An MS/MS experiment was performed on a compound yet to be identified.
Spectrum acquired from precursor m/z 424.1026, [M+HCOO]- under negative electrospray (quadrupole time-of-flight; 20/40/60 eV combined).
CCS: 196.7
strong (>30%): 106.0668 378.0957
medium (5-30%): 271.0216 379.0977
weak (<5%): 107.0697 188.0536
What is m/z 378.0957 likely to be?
C17H20N3O3S2-
Mass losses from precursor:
CH2O2 (formic acid from the adduct) to 378.0957
Which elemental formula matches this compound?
C17H21N3O3S2
Which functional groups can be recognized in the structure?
amide; sulfonamide; pyridine; piperidine; thiophene
What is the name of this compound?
2-(3-methylpyridin-4-yl)-N-[(3R)-1-(thiophene-2-sulfonyl)piperidin-3-yl]acetamide
Give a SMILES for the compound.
Cc1cnccc1CC(=O)NC1CCCN(S(=O)(=O)c2cccs2)C1
